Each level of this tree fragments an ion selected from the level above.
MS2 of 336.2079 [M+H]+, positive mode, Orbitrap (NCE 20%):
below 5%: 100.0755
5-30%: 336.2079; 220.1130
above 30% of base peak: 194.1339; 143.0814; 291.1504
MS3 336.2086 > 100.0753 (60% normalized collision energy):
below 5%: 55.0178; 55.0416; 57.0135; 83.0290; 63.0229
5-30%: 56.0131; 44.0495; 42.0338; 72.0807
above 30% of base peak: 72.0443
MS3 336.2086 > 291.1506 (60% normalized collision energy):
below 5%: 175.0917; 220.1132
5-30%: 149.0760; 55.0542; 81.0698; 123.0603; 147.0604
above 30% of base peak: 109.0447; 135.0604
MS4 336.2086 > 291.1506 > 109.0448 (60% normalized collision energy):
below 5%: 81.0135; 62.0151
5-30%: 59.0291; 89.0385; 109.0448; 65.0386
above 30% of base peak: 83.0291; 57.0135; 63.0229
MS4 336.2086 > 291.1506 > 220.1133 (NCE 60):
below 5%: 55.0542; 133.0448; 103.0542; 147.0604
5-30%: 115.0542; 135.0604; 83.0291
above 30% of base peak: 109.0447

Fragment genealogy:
C18H27FN3O2+ -(C13H17FN2O)-> C5H10NO+
C18H27FN3O2+ -(C2H7N)-> C16H20FN2O2+ -(C9H14N2O2)-> C7H6F+
C18H27FN3O2+ -(C2H7N)-> C16H20FN2O2+ -(C3H5NO)-> C13H15FNO+
{"formula": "C18H26FN3O2", "smiles": "CN(C)C(=O)CCNC(=O)N1CCC(Cc2cccc(F)c2)CC1"}
